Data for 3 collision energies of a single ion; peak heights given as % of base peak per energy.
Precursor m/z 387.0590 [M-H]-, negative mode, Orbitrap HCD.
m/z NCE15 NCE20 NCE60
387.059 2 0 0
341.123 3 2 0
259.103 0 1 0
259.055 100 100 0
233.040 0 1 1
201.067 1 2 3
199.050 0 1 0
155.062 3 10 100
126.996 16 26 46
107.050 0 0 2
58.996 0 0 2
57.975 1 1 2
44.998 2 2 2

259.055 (C13H11N2O2S-) rules the low-energy spectrum, and 155.062 (C10H7N2-) rules the high-energy one.
1. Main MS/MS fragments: 259.055 C13H11N2O2S-, 155.062 C10H7N2-, 126.996 C6H4ClO-
2. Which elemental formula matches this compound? C19H17ClN2O3S
3. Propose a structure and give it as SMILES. O=c1[nH]c(SCCOc2ccc(Cl)cc2)nc(O)c1Cc1ccccc1
